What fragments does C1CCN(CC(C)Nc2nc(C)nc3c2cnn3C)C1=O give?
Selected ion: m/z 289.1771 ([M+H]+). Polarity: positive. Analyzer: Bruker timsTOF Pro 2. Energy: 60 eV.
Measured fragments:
229.1204 : 163
204.1255 : 78
188.0936 : 148
164.0958 : 76
147.0671 : 921
126.0918 : 1000
123.0676 : 68
120.0572 : 79
98.0967 : 612
98.0599 : 86
96.0809 : 86
83.0728 : 78
82.0659 : 71
70.0650 : 111
69.0335 : 726
68.0496 : 112
Collision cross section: 167.6
